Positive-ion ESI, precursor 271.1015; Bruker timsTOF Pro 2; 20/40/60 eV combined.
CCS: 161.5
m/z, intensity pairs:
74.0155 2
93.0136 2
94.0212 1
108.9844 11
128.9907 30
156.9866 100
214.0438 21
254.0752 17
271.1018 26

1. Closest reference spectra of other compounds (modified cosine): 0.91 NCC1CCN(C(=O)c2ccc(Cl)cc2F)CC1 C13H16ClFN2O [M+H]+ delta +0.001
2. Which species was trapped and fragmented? [M+H]+
3. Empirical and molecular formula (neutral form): C13H16ClFN2O
4. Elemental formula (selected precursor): C13H17ClFN2O+
5. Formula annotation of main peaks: 254.0752 C13H14ClFNO+; 214.0438 C10H10ClFNO+; 156.9866 C7H3ClFO+; 128.9907 C6H3ClF+; 108.9844 C6H2Cl+
6. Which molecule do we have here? 1-(2-chloro-6-fluorobenzoyl)-3,5-dimethylpiperazine
7. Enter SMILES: CC1CN(C(=O)c2c(F)cccc2Cl)CC(C)N1
